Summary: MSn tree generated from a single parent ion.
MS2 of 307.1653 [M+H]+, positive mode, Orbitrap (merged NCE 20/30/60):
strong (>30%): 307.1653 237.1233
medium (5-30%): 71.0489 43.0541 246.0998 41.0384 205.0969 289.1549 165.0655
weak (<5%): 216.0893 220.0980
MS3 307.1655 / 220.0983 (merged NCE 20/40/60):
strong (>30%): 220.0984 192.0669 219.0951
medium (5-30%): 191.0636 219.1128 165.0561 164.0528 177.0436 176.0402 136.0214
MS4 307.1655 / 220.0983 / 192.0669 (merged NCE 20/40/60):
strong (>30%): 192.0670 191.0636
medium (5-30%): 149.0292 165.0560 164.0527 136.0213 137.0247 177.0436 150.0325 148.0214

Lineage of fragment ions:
C16H23N2O4+, minus C4H9NO gives C12H14NO3+, minus C2H4 gives C10H10NO3+
FORMULA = C16H22N2O4
SMILES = C1COCCN1c1ccc(C(=O)OC)cc1NC(=O)CCC
